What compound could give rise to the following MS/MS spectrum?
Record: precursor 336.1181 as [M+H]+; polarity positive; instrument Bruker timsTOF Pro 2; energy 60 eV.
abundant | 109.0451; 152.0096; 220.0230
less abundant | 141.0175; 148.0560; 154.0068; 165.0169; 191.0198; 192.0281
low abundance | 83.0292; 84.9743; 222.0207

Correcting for [M+H]+, the parent compound comes out at 336.1181 - 1.0073 = 335.1108 Da.
Accurate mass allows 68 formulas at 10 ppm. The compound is C16H18FN3O2S (+1.3 ppm, 9 rings plus double bonds).
Fragment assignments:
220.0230 C11H7FNOS+, loss of C5H12N2O
192.0281 C10H7FNS+, loss of C6H12N2O2
191.0198 C10H6FNS+, loss of C6H13N2O2
154.0068 C5H4N3OS+, loss of C11H15FO
109.0451 C7H6F+, loss of C9H13N3O2S; fluorobenzyl
Substructures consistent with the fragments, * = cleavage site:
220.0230 *C(=O)c1csc(Cc2ccccc2F)n1
192.0281 *c1csc(Cc2ccccc2F)n1
191.0198 *c1csc(Cc2ccccc2F)n1
109.0451 *Cc1ccccc1F
In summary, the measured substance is CC(C)NC(=O)CNC(=O)c1csc(Cc2ccccc2F)n1, of composition C16H18FN3O2S.
